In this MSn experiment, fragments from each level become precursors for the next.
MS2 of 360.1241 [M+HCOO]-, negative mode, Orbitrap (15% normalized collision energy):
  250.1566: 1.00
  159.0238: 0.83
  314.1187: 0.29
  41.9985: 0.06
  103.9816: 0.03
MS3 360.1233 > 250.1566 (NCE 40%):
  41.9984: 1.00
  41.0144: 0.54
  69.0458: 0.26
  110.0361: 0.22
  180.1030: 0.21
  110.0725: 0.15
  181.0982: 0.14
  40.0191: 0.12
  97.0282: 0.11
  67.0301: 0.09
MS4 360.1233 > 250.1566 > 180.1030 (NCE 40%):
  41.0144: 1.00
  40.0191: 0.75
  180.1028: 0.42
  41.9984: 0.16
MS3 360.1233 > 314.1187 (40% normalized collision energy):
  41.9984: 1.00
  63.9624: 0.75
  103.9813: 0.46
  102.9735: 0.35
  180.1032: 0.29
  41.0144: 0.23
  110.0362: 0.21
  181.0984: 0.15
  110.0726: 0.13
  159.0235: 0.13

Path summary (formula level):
C14H22N3O6S- -(CH2O2)-> C13H20N3O4S-
{"formula": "C13H21N3O4S", "smiles": "CC1CCC(O)(c2nc(CS(=O)(=O)NC3CC3)no2)CC1"}
